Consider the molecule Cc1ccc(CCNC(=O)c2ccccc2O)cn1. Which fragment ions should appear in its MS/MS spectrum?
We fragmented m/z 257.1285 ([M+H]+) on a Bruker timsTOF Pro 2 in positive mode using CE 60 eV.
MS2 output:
- over 30%: 106.066; 107.074; 108.082; 120.082
- 5 to 30%: 77.040; 92.051; 137.108
- up to 5%: 79.055; 80.051; 91.055; 104.050; 105.058; 118.066; 119.073
